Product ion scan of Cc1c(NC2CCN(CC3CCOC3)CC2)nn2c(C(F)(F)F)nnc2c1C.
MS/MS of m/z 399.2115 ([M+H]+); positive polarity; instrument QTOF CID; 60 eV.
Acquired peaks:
Low, ≤ 5 %: [83.049 [C5H7O+], 232.081 [C8H9F3N5+], 82.065 [C5H8N+], 83.073 [C5H9N+], 69.070 [C5H9+]]
Mid, 5–30 %: [70.065 [C4H8N+], 96.081 [C6H10N+], 284.113 [C12H13F3N5+]]
High, > 30 %: [98.097 [C6H12N+]]
CCS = 193.3
